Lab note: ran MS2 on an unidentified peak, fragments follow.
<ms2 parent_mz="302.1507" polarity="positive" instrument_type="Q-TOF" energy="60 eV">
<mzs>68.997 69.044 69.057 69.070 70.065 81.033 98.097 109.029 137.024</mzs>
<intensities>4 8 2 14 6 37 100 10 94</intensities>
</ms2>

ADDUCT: [M+H]+
NEUTRAL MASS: 301.1426
PRECURSOR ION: C16H20N3O3+
FORMULA: C16H19N3O3
SMILES: CC1CCN(C(=O)c2ccc(O)cc2O)CC1n1ccnc1
